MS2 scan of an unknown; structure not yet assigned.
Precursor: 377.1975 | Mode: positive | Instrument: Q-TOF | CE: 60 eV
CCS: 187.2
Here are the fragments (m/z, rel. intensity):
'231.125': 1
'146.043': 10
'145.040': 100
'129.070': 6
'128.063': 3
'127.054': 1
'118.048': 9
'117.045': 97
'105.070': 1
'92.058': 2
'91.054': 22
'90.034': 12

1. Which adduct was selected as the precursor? [M+H]+
2. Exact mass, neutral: 376.1899
3. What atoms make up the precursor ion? C22H25N4O2+
4. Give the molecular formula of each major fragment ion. 145.040 C8H5N2O+; 117.045 C7H5N2+; 91.054 C7H7+
5. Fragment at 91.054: C7H7+
6. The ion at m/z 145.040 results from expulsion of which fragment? C14H20N2O
7. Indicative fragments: 91.054 = benzyl/tropylium
8. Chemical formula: C22H24N4O2
9. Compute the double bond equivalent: 13
10. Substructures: amide; benzene ring; piperazine; imidazole
11. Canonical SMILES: O=C(CCCc1ccccc1)N1CCN(C(=O)c2ccc3[nH]cnc3c2)CC1
